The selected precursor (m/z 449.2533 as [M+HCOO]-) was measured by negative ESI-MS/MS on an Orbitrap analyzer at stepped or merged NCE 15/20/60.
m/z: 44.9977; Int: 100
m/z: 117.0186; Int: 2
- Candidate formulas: C24H36O5 (-2.9 ppm), C11H34FN10O3P (+3.5 ppm), C20H37F5S (+3.7 ppm); 20 CHNOPSFCl formulas within 5 ppm
- Proposed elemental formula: C24H36O5
- Assign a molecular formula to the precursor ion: C25H37O7-
- Assign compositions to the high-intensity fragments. 44.9977 CHO2-
- Natural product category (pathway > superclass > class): Polyketides / Cyclic polyketides
- Which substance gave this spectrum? lovastatin
- Structure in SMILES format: CCC(C)C(=O)OC1CC(C)C=C2C=CC(C)C(CCC3CC(O)CC(=O)O3)C21
